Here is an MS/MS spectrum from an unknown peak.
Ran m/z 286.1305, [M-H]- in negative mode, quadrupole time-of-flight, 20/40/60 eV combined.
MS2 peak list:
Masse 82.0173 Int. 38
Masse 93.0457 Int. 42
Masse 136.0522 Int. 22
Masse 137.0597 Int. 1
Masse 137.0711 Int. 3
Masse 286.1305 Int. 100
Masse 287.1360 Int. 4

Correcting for [M-H]-, the parent compound comes out at 286.1305 + 1.0073 = 287.1378 Da.
Mass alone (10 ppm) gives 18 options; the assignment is C14H17N5O2, error -1.6 ppm, RDBE 9.
Main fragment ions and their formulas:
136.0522 C6H6N3O-, loss of C8H10N2O
93.0457 C5H5N2-, loss of C9H11N3O2
Fragment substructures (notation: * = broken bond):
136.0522 *NC(=O)c1cncnc1C
93.0457 *c1cncnc1C
The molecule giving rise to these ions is Cc1ncncc1C(=O)NC1CCCC1Oc1cn[nH]c1 (C14H17N5O2).
